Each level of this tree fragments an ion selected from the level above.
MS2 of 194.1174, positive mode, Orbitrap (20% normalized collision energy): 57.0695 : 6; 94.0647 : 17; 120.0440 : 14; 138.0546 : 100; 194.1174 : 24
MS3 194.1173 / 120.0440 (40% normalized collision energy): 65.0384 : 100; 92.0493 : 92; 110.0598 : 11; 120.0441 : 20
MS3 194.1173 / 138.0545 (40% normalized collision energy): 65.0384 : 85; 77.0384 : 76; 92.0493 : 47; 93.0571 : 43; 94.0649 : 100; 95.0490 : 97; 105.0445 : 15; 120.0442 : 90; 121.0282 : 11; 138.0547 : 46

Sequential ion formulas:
C11H16NO2+, minus C4H10O gives C7H6NO+
C11H16NO2+, minus C4H8 gives C7H8NO2+
{"adduct": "[M+H]+", "formula": "C11H15NO2", "smiles": "CCCCOC(=O)c1ccc(N)cc1", "name": "Butyl 4-aminobenzoate"}
